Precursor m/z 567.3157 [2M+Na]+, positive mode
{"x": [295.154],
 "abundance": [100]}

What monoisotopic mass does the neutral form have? 272.1637. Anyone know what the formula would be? C15H20N4O. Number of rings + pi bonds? 8. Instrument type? Bruker timsTOF Pro 2. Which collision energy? 20 eV. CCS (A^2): 236.7.
